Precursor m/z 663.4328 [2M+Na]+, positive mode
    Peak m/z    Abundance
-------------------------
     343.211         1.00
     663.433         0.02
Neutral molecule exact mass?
320.2212
Formula:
C17H28N4O2
Which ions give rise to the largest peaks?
343.211 C17H28N4NaO2+
Instrument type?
Bruker timsTOF Pro 2
Energy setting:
stepped 20/40/60 eV
CCS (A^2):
248.3
